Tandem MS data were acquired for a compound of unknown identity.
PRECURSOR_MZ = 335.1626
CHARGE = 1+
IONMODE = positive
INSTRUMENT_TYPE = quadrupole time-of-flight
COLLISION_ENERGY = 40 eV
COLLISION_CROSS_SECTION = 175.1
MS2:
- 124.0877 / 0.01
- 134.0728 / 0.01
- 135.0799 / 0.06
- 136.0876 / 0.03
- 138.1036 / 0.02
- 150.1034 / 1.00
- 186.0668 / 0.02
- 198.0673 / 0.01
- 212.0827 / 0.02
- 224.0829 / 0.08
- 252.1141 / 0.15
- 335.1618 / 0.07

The [M+H]+ assignment implies a neutral mass of 335.1626 - 1.0073 = 334.1553 Da.
47 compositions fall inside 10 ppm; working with C18H18N6O (+3.3 ppm; RDBE 13).
Here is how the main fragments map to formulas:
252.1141 C15H14N3O+, loss of C3H5N3
224.0829 C13H10N3O+, loss of C5H9N3
150.1034 C8H12N3+, loss of C10H7N3O
136.0876 C7H10N3+, loss of C11H9N3O
Structural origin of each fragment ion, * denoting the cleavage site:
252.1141 *C1CCCN(c2ncnc3c2oc2ccccc23)C1
150.1034 *CCCC(C*)c1nncn1C
Confirmed: Cn1cnnc1C1CCCN(c2ncnc3c2oc2ccccc23)C1 (C18H18N6O).
Without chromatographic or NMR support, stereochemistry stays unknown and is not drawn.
